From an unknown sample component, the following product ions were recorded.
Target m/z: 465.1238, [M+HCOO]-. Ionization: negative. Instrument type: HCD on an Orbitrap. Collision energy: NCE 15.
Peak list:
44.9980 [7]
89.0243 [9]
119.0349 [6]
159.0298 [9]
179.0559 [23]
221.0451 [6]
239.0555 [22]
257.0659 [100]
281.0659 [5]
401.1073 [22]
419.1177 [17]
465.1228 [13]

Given [M+HCOO]-, one obtains M = 465.1238 - 44.9982 = 420.1256 Da.
Tolerance 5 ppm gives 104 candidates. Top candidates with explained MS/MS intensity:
C16H19F3N4O6 -0.2 ppm, 100%
C14H16N10O6 +0.4 ppm, 100%
C18H25FO8S +0.4 ppm, 100%
C14H24N6O5S2 +1.5 ppm, 100%
C17H24O12 -2.8 ppm, 100%
Parsimony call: C17H24O12 (-2.8 ppm, RDBE 6) beats C14H16N10O6, which covers the fragments equally but needs more heteroatom kinds.
Fragment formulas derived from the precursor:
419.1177 C17H23O12-, loss of formic acid from the adduct (CH2O2)
401.1073 C17H21O11-, loss of CH4O3
257.0659 C11H13O7-, loss of C7H12O7
239.0555 C11H11O6-, loss of C7H14O8
179.0559 C6H11O6-, loss of C12H14O8
The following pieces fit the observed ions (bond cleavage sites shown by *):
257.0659 *OC1OC=C(C(=O)OC)C2(O)C(O)C3OC3(C)C12
239.0555 *C1OC=C(C(=O)OC)C2(O)C(O)C3OC3(C)C12
179.0559 *OC1OC(CO)C(O)C(O)C1O
Identification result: Sesamoside (C17H24O12) with SMILES COC(=O)C1=COC(OC2OC(CO)C(O)C(O)C2O)C2C3(C)OC3C(O)C12O.
Assign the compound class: Organooxygen compounds / Carbohydrates and carbohydrate conjugates
Usual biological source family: Lamiaceae
